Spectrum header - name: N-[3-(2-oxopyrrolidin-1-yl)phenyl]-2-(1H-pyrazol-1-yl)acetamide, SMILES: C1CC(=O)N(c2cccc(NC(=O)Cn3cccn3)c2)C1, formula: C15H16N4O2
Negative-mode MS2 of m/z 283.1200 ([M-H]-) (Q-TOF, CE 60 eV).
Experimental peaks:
67.0302 100 C3H3N2-
92.0521 11 C6H6N-
107.0264 10 C5H3N2O-
118.0660 12 C8H8N-
130.0650 15 C9H8N-
157.0778 10 C10H9N2-
173.0739 10 C10H9N2O-
175.0874 33 C10H11N2O-
